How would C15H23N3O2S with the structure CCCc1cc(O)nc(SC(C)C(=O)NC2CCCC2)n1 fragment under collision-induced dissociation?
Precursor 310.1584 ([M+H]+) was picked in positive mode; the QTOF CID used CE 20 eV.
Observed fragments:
Mass = 86.0964 112.1123 197.0749 225.0698 227.0672 310.1582
rel_int = 0.12 0.03 0.13 1.00 0.05 0.09
assignment = [C5H12N+] [C7H14N+] [C9H13N2OS+] [C10H13N2O2S+] - [C15H24N3O2S+]
CCS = 176.6
